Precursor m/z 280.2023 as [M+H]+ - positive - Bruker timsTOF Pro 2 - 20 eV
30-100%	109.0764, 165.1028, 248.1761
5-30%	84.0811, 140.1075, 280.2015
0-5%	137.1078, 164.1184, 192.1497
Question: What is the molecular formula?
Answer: C15H25N3O2
Question: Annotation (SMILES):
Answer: COC1(CNC(=O)C(C)Cc2c(C)n[nH]c2C)CCC1
Question: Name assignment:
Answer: 3-(3,5-dimethyl-1H-pyrazol-4-yl)-N-[(1-methoxycyclobutyl)methyl]-2-methylpropanamide
